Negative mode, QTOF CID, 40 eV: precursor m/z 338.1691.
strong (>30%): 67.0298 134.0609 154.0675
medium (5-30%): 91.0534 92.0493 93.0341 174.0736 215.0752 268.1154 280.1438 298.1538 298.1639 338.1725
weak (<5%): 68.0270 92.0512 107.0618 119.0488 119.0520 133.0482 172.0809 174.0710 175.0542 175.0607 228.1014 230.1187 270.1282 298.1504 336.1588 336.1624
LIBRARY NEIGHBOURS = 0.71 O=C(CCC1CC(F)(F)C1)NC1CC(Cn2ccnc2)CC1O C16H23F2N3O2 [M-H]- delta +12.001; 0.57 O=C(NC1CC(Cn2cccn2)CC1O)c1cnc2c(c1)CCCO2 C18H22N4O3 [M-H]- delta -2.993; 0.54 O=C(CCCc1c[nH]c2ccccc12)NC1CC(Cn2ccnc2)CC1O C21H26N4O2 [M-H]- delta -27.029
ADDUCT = [M-H]-
CANDIDATE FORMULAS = C10H23F2N9S (-0.4 ppm), C17H23F2N3O2 (+1.6 ppm), C10H20F3N9O (+6.1 ppm), C19H30ClNS (-7.0 ppm); 32 CHNOPSFCl formulas within 10 ppm
FORMULA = C17H23F2N3O2
FRAGMENTS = 174.0736 C8H10F2NO-; 154.0675 C8H9FNO-; 134.0609 C8H8NO-; 92.0493 C6H6N-; 67.0298 C3H3N2-
GROUPS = amide, alcohol, imidazole
NAME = rac-6,6-difluoro-N-[(1R,2R)-2-hydroxy-4-[(1H-imidazol-1-yl)methyl]cyclopentyl]spiro[3.3]heptane-2-carboxamide
SMILES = c1nccn1CC1CC(O)C(NC(=O)C2CC3(C2)CC(F)(F)C3)C1
